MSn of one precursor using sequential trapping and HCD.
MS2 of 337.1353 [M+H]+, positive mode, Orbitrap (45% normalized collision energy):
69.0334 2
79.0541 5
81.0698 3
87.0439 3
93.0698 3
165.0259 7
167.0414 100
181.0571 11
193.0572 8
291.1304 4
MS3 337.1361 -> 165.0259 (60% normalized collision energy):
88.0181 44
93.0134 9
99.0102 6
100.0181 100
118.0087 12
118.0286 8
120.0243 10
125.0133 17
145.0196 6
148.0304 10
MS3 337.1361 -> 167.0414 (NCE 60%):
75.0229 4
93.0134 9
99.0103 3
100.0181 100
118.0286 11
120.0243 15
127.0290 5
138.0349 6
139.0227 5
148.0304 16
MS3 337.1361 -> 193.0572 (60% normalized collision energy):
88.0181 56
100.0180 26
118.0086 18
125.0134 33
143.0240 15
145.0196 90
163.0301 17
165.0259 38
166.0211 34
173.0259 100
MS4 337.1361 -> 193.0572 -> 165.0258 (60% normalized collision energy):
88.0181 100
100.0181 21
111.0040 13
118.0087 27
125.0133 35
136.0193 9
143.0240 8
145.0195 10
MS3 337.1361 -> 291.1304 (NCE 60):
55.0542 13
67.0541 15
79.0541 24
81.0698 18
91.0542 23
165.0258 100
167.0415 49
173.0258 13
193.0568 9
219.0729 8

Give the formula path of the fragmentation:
C17H19F2N2O3+ -(C9H16O3)-> C8H3F2N2+
C17H19F2N2O3+ -(C9H14O3)-> C8H5F2N2+
C17H19F2N2O3+ -(C7H12O3)-> C10H7F2N2+ -(C2H4)-> C8H3F2N2+
C17H19F2N2O3+ -(CH2O2)-> C16H17F2N2O+
Which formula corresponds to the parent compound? C17H18F2N2O3. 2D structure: C(=O)(O)C1CCC(C2CCN(c3c(F)cc(C#N)cc3F)CC2)O1.
